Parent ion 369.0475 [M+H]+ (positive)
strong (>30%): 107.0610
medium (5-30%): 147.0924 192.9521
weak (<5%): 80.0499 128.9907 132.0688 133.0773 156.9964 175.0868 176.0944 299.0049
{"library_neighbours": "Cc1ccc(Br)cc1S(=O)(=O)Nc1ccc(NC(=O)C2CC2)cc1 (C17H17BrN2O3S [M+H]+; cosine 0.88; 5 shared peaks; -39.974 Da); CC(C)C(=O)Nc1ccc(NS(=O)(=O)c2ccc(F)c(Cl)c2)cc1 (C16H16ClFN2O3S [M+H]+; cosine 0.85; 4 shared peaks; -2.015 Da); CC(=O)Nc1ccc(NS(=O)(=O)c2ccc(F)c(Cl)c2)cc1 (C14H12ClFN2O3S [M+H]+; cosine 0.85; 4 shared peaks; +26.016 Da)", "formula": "C16H14ClFN2O3S", "rdbe": "10", "smiles": "O=C(Nc1ccc(NS(=O)(=O)c2ccc(F)c(Cl)c2)cc1)C1CC1", "instrument": "Bruker timsTOF Pro 2", "collision_energy": "40 eV", "ccs": "189.2"}
